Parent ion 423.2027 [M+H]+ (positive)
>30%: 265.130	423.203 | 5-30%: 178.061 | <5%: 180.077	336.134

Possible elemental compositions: C23H26N4O4 (0.0 ppm), C21H34ClF2O2P (+0.3 ppm), C20H27FN4O5 (-2.7 ppm); 66 CHNOPSFCl formulas within 5 ppm. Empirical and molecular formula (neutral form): C23H26N4O4. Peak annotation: 265.130 C12H17N4O3+; 178.061 C8H8N3O2+. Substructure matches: lactam; methoxy; tertiary amine; urea; benzene ring; morpholine. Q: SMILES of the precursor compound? C1(=O)NC2=C(C(=O)N(CCN3CCOCC3)C2)C(c2c(OC)ccc3ccccc23)N1. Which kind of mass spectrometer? Orbitrap ID-X. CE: NCE 20.
